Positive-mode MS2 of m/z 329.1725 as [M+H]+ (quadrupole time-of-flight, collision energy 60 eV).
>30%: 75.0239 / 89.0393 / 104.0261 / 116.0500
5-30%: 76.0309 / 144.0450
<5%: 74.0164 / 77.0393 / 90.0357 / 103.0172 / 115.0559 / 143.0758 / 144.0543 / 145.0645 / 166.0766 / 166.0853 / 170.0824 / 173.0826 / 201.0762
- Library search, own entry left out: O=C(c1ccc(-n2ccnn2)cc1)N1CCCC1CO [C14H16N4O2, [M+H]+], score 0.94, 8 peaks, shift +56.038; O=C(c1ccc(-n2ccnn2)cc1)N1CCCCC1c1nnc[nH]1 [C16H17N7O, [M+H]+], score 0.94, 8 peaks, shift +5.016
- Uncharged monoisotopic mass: 328.1648
- Which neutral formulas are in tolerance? C13H29FN2O2S2 (-0.7 ppm), C16H20N6O2 (+1.4 ppm), C10H26Cl2N8 (-1.6 ppm), C16H28N2OS2 (+2.8 ppm), C12H26ClFN4O3 (-7.7 ppm); 44 CHNOPSFCl formulas within 10 ppm
- MolecularFormula: C16H20N6O2
- Structurally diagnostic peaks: 77.0393 = phenyl
- Groups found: amide, urea, benzene ring, piperazine
- What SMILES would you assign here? c1cc(-n2ccnn2)ccc1C(=O)N1CCN(C(=O)NCC)CC1
